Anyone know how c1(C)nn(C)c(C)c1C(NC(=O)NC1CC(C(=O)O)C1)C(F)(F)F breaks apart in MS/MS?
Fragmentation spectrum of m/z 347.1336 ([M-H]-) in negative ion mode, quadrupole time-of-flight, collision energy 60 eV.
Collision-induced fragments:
strong (30-100%):
114.057 [C5H8NO2-]	68.997 [CF3-]
medium (5-30%):
119.050	134.070	136.090	133.079
weak (0-5%):
134.074
